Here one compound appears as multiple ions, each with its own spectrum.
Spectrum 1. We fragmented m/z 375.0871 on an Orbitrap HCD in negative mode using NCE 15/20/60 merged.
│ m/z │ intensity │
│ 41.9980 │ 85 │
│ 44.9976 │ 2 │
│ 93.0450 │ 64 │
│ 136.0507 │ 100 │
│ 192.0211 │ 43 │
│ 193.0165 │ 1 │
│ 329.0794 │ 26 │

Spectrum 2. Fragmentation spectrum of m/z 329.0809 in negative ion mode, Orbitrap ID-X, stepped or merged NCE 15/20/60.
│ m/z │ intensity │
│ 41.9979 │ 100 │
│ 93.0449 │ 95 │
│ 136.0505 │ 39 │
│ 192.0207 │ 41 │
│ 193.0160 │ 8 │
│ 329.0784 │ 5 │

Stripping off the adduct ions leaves 330.0889 from 375.0871 as [M+HCOO]-, 330.0882 from 329.0809 as [M-H]-.
Q: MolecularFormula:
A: C16H15ClN4O2
Q: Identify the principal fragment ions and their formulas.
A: from the [M-H]- precursor, 41.9979 CNO-
Q: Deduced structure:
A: O=C(Nc1cccnc1)NC1CC(=O)N(c2ccc(Cl)cc2)C1
